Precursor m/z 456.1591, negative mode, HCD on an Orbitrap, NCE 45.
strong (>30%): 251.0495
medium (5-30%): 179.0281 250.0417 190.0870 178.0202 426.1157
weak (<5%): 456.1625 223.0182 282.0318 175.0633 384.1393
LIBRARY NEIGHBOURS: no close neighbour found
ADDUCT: [M-H]-
FORMULA: C23H27N3O5S
FRAGMENTS: 251.0495 C11H11N2O3S-; 190.0870 C11H12NO2-; 179.0281 C8H7N2OS-
SMILES: CCOC(=O)c1sc2nc(CN3CCc4cc(OC)c(OC)cc4C3C)[nH]c(=O)c2c1C
